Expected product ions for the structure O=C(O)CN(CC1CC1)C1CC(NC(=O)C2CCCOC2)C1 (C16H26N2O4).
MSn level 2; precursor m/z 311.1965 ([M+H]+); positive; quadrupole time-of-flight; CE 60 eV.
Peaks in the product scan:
70.065   1.00 <C4H8N+>
67.054   0.68 <C5H7+>
82.065   0.62 <C5H8N+>
85.065   0.47 <C5H9O+>
128.071   0.22 <C6H10NO2+>
65.039   0.12 <C5H5+>
94.065   0.06 <C6H8N+>
80.050   0.05 <C5H6N+>
88.040   0.04 <C3H6NO2+>
99.091   0.03 <C5H11N2+>
69.033   0.03 <C4H5O+>
71.060   0.02
Ion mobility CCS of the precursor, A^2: 180.8
